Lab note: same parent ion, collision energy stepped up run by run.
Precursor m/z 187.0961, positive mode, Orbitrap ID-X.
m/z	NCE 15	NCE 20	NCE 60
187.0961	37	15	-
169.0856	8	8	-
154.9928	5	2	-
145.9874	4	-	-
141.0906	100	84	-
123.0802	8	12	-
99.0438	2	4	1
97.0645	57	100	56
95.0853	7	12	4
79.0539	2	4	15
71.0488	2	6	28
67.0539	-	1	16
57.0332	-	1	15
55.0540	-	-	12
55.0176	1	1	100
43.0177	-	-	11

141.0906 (C8H13O2+) rules the low-energy spectrum, and 55.0176 (C3H3O+) rules the high-energy one.
Adduct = [M+H]+
Fragments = 141.0906 C8H13O2+, 123.0802 C8H11O+, 97.0645 C6H9O+, 95.0853 C7H11+, 79.0539 C6H7+, 71.0488 C4H7O+, 67.0539 C5H7+, 57.0332 C3H5O+
Formula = C9H14O4
Smiles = C1CC(C2CCCO2)OC1C(=O)O
